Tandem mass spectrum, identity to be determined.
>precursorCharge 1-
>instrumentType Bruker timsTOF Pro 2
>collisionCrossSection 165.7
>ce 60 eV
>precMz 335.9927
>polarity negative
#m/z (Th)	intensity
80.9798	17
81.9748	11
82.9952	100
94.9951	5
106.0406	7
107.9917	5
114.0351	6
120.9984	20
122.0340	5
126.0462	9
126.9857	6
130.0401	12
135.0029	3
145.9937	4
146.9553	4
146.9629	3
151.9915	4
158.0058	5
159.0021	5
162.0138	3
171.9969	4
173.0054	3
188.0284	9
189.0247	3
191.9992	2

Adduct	[M-H]-
Formula	C10H9F2N3O4S2
Smiles	C(=O)(O)c1cc(S(=O)(=O)Nc2c(C(F)F)n[nH]c2C)cs1
